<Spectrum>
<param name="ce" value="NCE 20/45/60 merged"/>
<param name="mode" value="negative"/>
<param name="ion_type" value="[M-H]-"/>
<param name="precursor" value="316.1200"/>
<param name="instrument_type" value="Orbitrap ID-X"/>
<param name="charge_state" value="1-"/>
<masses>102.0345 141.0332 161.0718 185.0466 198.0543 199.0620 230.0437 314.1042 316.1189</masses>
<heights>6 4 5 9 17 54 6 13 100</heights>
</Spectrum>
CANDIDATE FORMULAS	C10H16F5N5O (-0.7 ppm), C18H15N5O (-1.2 ppm), C10H17ClFN9 (-2.1 ppm), C15H24FNOS2 (-3.3 ppm), C15H21F2NO2S (+3.7 ppm); 21 CHNOPSFCl formulas within 5 ppm
FORMULA	C18H15N5O
SMILES	O=C1NNc2nc(CN3Cc4ccccc4C3)nc3cccc1c23
